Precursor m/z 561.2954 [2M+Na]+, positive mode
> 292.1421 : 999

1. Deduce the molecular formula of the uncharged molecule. C16H19N3O
2. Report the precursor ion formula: C32H38N6NaO2+
3. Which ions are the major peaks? 292.1421 C16H19N3NaO+
4. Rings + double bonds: 9
5. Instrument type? Bruker timsTOF Pro 2
6. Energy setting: 20 eV
7. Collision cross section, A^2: 244.5
